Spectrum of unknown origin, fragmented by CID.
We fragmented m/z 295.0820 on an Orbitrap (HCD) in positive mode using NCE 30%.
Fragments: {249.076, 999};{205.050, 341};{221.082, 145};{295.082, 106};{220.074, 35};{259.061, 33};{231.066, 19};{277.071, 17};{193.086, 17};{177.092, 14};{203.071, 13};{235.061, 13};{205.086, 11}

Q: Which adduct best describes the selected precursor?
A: [M+H]+
Q: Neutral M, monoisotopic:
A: 294.0740
Q: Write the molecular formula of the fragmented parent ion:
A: C14H15O7+
Q: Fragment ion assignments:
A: 259.061 C14H11O5+, 249.076 C13H13O5+, 221.082 C12H13O4+, 220.074 C12H12O4+, 205.050 C11H9O4+
Q: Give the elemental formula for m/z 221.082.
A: C12H13O4+
Q: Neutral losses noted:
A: H4O2 (two waters) to 259.061; CH2O2 (formic acid (or H2O + CO)) to 249.076
Q: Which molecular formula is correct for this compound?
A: C14H14O7
Q: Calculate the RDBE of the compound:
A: 8
Q: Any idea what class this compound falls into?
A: Isocoumarins and derivatives
Q: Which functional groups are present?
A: carboxylic acid, alcohol, methoxy, benzene ring
Q: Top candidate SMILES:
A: COc1cc(OC)c2c(=O)oc(CC(O)C(=O)O)cc2c1
